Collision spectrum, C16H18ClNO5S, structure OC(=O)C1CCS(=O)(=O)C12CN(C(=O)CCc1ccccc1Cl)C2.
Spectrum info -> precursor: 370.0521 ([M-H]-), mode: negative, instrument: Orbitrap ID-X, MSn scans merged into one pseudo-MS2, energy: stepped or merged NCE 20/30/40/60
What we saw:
[61.988,0.09] [63.962,1.00][O2S-] [64.970,0.23][HO2S-] [79.957,0.08][O3S-] [160.044,0.12][C6H10NO2S-] [165.011,0.04][C9H6ClO-] [182.038,0.03][C9H9ClNO-] [244.090,0.02][C15H15ClN-] [260.084,0.12][C15H15ClNO-] [262.100,0.24][C15H17ClNO-] [276.079,0.05][C15H15ClNO2-] [304.074,0.13][C16H15ClNO3-] [306.090,0.13][C16H17ClNO3-] [326.062,0.32][C15H17ClNO3S-] [370.052,0.25][C16H17ClNO5S-]
